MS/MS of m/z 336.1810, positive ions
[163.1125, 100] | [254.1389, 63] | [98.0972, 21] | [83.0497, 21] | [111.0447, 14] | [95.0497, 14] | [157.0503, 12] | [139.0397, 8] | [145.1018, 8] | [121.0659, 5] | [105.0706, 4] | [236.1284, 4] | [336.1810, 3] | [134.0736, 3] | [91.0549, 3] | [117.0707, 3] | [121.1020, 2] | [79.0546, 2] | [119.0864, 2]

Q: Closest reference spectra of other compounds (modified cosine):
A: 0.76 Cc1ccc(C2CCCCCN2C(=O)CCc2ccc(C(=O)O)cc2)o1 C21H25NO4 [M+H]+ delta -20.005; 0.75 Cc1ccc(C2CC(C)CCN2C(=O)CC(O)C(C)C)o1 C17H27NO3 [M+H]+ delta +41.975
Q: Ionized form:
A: [M+H]+
Q: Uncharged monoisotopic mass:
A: 335.1733
Q: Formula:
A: C18H25NO5
Q: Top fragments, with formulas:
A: 254.1389 C13H20NO4+, 163.1125 C11H15O+, 157.0503 C7H9O4+, 139.0397 C7H7O3+, 111.0447 C6H7O2+, 98.0972 C6H12N+, 95.0497 C6H7O+, 83.0497 C5H7O+
Q: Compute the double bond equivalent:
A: 7
Q: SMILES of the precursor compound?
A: Cc1ccc(C2CC(C)CCN2C(=O)C2=CC(O)C(O)C(O)C2)o1
Q: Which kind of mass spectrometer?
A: Bruker timsTOF Pro 2
Q: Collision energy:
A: 20/40/60 eV combined
Q: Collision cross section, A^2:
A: 180.1
